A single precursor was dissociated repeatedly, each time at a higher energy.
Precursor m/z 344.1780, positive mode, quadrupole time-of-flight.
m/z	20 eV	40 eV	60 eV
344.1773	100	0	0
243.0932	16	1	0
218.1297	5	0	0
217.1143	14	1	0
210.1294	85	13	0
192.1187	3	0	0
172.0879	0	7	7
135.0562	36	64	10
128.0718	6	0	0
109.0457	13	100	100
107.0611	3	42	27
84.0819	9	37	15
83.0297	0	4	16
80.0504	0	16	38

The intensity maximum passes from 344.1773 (C19H23FN3O2+) at low energy to 109.0457 (C7H6F+) at high energy.
Question: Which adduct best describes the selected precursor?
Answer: [M+H]+
Question: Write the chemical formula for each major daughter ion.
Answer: 210.1294 C12H17FNO+, 109.0457 C7H6F+, 84.0819 C5H10N+
Question: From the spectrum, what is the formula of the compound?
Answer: C19H22FN3O2
Question: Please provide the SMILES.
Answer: c1cccc(F)c1COC1CCCN(C(=O)c2c[nH]nc2C2CC2)C1
